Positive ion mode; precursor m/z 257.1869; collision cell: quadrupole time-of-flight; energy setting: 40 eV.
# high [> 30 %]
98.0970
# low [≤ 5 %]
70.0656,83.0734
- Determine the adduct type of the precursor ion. [M+H]+
- What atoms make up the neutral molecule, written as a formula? C13H24N2O3
- Compound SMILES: C1(CO)CC(OC)CN1C(=O)CN(CC)C1CC1
